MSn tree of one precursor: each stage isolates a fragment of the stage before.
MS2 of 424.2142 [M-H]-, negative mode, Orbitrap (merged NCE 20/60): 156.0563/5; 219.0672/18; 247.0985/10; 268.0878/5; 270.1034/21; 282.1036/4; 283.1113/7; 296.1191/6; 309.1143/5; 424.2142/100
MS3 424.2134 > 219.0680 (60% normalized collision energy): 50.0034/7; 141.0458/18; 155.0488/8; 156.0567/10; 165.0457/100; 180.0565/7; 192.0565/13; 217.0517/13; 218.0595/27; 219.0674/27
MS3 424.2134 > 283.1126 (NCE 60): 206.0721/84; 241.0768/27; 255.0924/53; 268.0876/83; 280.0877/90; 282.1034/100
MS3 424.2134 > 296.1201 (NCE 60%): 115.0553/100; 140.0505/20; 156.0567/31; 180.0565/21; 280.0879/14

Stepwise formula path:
C26H26N5O- -(C13H19NO)-> C13H7N4-
C26H26N5O- -(C6H12N2O)-> C20H14N3-
- Which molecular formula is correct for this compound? C26H27N5O
- Write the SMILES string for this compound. Cc1c(Cc2ccccc2)c(NCCN2CCOCC2)n2c(nc3ccccc32)c1C#N
